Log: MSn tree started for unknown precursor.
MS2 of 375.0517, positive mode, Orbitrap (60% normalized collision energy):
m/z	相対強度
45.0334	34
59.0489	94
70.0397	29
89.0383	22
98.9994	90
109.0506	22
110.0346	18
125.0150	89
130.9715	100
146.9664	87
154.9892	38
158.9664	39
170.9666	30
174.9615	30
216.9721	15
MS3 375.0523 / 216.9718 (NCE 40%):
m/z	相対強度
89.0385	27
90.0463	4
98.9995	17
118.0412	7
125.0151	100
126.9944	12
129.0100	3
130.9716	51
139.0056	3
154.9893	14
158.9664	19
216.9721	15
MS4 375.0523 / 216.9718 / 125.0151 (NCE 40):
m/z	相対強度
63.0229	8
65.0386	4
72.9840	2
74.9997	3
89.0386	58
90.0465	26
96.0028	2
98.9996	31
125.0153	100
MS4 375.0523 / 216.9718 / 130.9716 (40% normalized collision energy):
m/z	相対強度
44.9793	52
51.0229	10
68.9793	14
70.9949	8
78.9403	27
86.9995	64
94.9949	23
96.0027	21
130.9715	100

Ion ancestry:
C13H16ClN4O5S+, minus C5H10N4O2 gives C8H6ClO3S+, minus CO3S gives C7H6Cl+
C13H16ClN4O5S+, minus C5H10N4O2 gives C8H6ClO3S+, minus C3H2O3 gives C5H4ClS+
ADDUCT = [M+H]+
FORMULA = C13H15ClN4O5S
SMILES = COCCOc1ccc(Cl)cc1S(=O)(=O)NC(=O)Cn1cncn1
